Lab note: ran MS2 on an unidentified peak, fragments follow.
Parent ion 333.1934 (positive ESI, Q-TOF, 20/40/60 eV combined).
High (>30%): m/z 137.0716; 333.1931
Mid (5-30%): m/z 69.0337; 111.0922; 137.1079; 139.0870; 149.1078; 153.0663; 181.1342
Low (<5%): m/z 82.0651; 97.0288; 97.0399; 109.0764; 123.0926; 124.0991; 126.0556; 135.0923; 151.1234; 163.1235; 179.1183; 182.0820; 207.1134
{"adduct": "[M+H]+", "formula": "C17H24N4O3", "smiles": "o1nc(C)c(NC(=O)C2CCOC2c2c(C)nn(C)c2C)c1CC"}
